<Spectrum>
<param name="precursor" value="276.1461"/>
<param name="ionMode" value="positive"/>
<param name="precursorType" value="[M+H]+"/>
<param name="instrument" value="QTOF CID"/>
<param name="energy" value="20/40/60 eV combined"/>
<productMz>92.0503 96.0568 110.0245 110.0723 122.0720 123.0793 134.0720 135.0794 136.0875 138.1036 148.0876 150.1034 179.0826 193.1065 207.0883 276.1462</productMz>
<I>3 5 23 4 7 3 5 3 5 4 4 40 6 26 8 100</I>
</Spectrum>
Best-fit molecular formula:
C13H17N5O2
Structure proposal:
Cc1nc(C2CCCCN2C(=O)c2cc(C)on2)n[nH]1
Assigned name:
1-(5-methyl-1,2-oxazole-3-carbonyl)-2-(5-methyl-1H-1,2,4-triazol-3-yl)piperidine
